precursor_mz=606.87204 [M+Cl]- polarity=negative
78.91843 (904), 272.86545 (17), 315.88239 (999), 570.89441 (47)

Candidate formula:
C16H8Br2F6N6O
Note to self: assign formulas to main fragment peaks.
570.89441 C16H7Br2F6N6O-, 315.88239 C7H4Br2N5-, 78.91843 Br-
What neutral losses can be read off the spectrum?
ClH (hydrogen chloride) to 570.89441
Which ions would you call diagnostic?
78.91843 = bromide
Likely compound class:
Azoles / Tetrazoles
Annotated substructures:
urea, benzene ring, trifluoromethyl, aryl bromide
Predicted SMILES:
O=C(Nc1cc(C(F)(F)F)cc(C(F)(F)F)c1)Nc1c(Br)cc(Br)cc1-c1nn[nH]n1
Which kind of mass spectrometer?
Orbitrap ID-X
Collision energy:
stepped or merged NCE 15/20/60
